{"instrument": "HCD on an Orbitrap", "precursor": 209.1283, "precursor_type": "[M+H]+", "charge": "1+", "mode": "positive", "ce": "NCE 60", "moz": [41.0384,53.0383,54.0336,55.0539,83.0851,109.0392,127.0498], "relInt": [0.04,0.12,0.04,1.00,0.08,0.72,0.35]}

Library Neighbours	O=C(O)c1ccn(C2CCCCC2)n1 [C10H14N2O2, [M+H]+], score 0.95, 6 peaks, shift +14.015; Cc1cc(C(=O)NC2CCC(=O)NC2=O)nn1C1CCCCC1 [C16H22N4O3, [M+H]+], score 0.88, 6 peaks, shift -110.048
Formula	C11H16N2O2
Rdbe	5
Smiles	Cc1cc(C(=O)O)nn1C1CCCCC1
